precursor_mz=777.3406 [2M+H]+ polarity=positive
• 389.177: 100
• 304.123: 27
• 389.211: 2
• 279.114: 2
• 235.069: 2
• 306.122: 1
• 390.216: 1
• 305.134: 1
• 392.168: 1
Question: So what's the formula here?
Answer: C18H24N6O2S
Question: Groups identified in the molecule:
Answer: amide; tertiary amine; piperazine; pyrazole; thiazole
Question: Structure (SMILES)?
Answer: CC(C(=O)NC1CC1)N1CCN(C(=O)c2csc(-c3cnn(C)c3)n2)CC1
Question: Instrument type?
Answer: Bruker timsTOF Pro 2
Question: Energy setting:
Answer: 40 eV
Question: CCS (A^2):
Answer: 267.2
